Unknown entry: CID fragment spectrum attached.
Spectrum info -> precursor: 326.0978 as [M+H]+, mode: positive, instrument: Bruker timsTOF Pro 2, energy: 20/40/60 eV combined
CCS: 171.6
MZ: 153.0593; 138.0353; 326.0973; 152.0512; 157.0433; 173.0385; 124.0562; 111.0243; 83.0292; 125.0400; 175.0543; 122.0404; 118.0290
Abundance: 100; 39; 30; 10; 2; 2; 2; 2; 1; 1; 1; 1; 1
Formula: C14H16FN3O3S
Smiles: CC(C)n1cnc(S(=O)(=O)N2CCOc3cccc(F)c32)c1
